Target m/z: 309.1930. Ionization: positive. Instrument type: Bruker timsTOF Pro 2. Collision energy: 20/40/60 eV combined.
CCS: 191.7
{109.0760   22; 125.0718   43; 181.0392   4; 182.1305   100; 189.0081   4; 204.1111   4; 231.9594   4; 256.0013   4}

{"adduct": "[M+H]+", "neutral_mass": "308.1848", "candidate_formulas": "C15H24N4O3 (+2.9 ppm), C13H26F2N4S (+3.6 ppm), C9H25N8O2P (+6.2 ppm); 14 CHNOPSFCl formulas within 10 ppm", "formula": "C15H24N4O3", "precursor_ion": "C15H25N4O3+", "fragments": "182.1305 C9H16N3O+; 125.0718 C6H9N2O+; 109.0760 C6H9N2+", "rdbe": "6", "smiles": "Cc1cc(CN2CCN(C(=O)NCC3CCOC3)CC2)no1"}
